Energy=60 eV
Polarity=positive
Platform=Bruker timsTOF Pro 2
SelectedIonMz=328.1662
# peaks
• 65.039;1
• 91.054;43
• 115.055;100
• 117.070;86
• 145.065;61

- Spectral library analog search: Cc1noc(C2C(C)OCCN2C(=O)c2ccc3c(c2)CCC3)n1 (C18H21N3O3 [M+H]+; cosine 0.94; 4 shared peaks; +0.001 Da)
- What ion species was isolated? [M+H]+
- Exact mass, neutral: 327.1583
- Proposed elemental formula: C18H21N3O3
- Which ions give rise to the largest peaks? 145.065 C10H9O+, 117.070 C9H9+, 115.055 C9H7+, 91.054 C7H7+
- Substructures: amide, benzene ring
- Identified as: 2-[(2,3-dihydro-1H-inden-5-yl)formamido]-N-(3,5-dimethyl-1,2-oxazol-4-yl)-N-methylacetamide
- Report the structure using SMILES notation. Cc1noc(C)c1N(C)C(=O)CNC(=O)c1ccc2c(c1)CCC2
